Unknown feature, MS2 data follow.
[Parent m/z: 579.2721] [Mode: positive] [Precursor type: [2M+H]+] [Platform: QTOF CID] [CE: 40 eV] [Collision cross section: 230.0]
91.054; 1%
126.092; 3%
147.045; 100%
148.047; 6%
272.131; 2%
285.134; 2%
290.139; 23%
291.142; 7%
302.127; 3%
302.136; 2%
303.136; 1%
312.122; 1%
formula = C16H19NO4
groups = carboxylic acid, amide, benzene ring
smiles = CC(CN(C(=O)c1ccc2c(c1)CCO2)C1CC1)C(=O)O
